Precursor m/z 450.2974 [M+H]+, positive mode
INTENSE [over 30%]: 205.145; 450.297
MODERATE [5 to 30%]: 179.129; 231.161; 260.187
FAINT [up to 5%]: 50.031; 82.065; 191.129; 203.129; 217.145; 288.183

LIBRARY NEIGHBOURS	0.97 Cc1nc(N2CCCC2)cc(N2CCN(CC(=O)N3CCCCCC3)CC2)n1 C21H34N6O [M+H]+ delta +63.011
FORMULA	C25H35N7O
FRAGMENTS	260.187 C14H22N5+; 231.161 C13H19N4+; 205.145 C11H17N4+
SMILES	Cc1cc(N2CCCC2)nc(N2CCN(CC(=O)N3CCN(c4ccccc4)CC3)CC2)n1
INSTRUMENT	Orbitrap ID-X
COLLISION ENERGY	NCE 20/45/60 merged
